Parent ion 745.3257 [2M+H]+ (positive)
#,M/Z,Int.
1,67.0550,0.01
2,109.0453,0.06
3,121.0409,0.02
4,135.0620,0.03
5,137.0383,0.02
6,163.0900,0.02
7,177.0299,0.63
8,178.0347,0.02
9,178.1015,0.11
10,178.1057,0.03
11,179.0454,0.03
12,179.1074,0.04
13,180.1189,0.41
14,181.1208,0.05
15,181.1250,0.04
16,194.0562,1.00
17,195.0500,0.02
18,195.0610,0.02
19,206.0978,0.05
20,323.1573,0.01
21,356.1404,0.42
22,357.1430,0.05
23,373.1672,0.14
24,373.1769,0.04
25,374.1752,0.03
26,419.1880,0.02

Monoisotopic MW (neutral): 372.1598
Formula: C19H21FN4O3
For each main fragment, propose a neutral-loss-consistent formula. 373.1672 C19H22FN4O3+; 356.1404 C19H19FN3O3+; 206.0978 C12H13FNO+; 194.0562 C8H8N3O3+; 179.0454 C8H7N2O3+; 178.1015 C11H13FN+; 177.0299 C8H5N2O3+; 109.0453 C7H6F+
Inferred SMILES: COc1ncc(NC(=O)N2CCCC2Cc2cccc(F)c2)cc1C(N)=O
MS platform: Bruker timsTOF Pro 2
Energy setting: 60 eV
Collision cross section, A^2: 257.1
